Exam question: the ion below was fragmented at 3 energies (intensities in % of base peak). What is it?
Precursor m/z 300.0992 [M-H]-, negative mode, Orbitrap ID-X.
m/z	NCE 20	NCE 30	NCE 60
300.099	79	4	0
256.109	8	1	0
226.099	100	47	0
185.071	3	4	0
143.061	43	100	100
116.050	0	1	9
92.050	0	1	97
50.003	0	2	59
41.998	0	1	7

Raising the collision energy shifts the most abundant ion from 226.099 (C13H12N3O-) to 143.061 (C9H7N2-).
Q: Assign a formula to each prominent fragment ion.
226.099 C13H12N3O-, 143.061 C9H7N2-, 50.003 C3N-
Molecular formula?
C15H15N3O4
Inferred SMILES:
O=C(NC1(C(=O)O)CCOC1)c1ccn(-c2ccccc2)n1
